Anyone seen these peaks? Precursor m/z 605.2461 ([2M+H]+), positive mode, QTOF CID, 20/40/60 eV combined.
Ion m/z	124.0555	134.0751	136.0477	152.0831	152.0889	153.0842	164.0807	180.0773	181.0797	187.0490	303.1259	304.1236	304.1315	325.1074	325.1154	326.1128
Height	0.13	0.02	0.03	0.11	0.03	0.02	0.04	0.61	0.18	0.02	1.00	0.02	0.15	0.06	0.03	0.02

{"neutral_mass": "302.1179", "formula": "C15H15FN4O2", "fragments": "180.0773 C8H10N3O2+; 164.0807 C8H10N3O+; 124.0555 C7H7FN+", "smiles": "Cn1ccc(NC(=O)C2CC(=O)N(c3ccccc3F)C2)n1", "name": "1-(2-fluorophenyl)-N-(1-methyl-1H-pyrazol-3-yl)-5-oxopyrrolidine-3-carboxamide"}
